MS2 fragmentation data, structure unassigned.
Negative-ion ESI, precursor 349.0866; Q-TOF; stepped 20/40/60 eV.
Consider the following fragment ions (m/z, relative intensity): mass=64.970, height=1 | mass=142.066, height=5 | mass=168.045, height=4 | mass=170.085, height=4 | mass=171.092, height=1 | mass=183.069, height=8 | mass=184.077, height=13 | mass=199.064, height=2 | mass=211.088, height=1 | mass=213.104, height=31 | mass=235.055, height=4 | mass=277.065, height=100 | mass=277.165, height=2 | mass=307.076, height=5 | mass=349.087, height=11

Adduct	[M-H]-
Formula	C16H18N2O5S
Smiles	CC(=O)Nc1ccc(S(=O)(=O)N(C)CCC(=O)O)c2ccccc12
